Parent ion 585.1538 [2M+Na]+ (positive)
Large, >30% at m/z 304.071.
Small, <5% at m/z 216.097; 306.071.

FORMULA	C14H16ClNO3
PRECURSOR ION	C28H32Cl2N2NaO6+
INSTRUMENT	Bruker timsTOF Pro 2
COLLISION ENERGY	stepped 20/40/60 eV
CCS	230.9
